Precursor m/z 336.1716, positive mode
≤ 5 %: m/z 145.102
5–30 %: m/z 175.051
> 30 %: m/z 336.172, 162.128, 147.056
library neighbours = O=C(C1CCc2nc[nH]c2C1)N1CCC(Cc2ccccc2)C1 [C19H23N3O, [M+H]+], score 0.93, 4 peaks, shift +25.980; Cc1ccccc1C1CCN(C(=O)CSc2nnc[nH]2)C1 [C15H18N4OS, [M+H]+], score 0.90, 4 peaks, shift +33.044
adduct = [M+H]+
formula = C20H21N3O2
precursor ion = C20H22N3O2+
fragments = 175.051 C9H7N2O2+, 162.128 C11H16N+, 147.056 C8H7N2O+, 145.102 C11H13+
rdbe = 12
smiles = c1ccc2c(c1)CN(C(=O)Cn1c(=O)[nH]c3ccccc31)C(CC)C2
instrument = Bruker timsTOF Pro 2
collision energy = 20 eV
ccs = 179.3
